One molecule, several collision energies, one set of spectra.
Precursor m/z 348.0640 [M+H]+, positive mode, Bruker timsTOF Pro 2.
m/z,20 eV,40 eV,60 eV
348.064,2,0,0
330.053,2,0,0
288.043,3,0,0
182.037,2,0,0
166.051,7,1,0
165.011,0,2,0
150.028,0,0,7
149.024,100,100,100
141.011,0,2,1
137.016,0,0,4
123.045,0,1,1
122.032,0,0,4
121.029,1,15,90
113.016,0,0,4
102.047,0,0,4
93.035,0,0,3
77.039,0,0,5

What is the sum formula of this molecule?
C17H14ClNO5
Molecular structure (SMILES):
c12ccc(C(=O)NC(CC(=O)O)c3cccc(Cl)c3)cc1OCO2
